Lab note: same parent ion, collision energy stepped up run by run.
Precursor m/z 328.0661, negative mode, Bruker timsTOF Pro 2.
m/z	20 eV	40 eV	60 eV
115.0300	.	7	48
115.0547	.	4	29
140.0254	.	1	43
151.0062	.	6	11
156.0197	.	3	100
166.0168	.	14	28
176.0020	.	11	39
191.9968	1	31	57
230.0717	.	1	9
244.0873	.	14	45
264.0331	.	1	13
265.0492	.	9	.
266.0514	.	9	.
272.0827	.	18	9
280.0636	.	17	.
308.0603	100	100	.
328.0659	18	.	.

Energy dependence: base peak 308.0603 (C17H11ClN3O-) at low CE -> 156.0197 (C8H2N3O-) at high CE.
State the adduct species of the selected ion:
[M-H]-
Determine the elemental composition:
C17H13ClFN3O
Identity:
N-(4-chloro-1H-1,3-benzodiazol-2-yl)-1-(2-fluorophenyl)cyclopropane-1-carboxamide
Molecular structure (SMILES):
O=C(Nc1nc2c(Cl)cccc2[nH]1)C1(c2ccccc2F)CC1
